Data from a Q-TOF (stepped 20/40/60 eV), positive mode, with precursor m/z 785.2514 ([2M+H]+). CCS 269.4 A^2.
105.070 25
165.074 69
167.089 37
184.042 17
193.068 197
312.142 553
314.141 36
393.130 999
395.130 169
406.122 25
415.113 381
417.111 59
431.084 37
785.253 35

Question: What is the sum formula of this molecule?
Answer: C19H24N2O3S2
Question: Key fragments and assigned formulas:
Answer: 393.130 C19H25N2O3S2+; 312.142 C19H22NOS+; 193.068 C11H13OS+
Question: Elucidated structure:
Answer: NS(=O)(=O)Cc1ccc(CNC(=O)c2cc3c(s2)CCCCCC3)cc1
